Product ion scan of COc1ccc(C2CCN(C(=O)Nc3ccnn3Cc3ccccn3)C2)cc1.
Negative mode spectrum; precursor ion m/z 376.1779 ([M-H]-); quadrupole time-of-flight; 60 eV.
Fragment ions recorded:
(81.033 46) C5H5O-; (94.041 35) C4H4N3-; (103.030 23); (107.012 82); (108.020 421) C4H2N3O-; (119.051 1000) C8H7O-; (132.058 40); (158.061 24) C10H8NO-; (171.067 25) C9H7N4-; (188.072 89) C11H10NO2-; (199.062 45) C10H7N4O-; (244.109 34)
